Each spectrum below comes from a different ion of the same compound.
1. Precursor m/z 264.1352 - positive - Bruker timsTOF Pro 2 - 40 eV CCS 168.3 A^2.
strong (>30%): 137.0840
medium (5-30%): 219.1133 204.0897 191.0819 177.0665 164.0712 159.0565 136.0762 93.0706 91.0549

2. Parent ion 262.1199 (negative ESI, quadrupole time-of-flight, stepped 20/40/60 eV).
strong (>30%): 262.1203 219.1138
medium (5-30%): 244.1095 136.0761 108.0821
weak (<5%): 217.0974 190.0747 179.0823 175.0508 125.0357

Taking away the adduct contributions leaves 263.1279 from 264.1352 as [M+H]+, 263.1272 from 262.1199 as [M-H]-.
Formula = C13H17N3O3
Fragments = from the [M+H]+ precursor, 219.1133 C12H15N2O2+; 177.0665 C9H9N2O2+; 164.0712 C9H10NO2+; 137.0840 C8H11NO+; 136.0762 C8H10NO+
Smiles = CC(C)c1cc(C(=O)NC2(C(N)=O)CC2)cc(O)n1
Name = N-(1-carbamoylcyclopropyl)-2-hydroxy-6-(propan-2-yl)pyridine-4-carboxamide
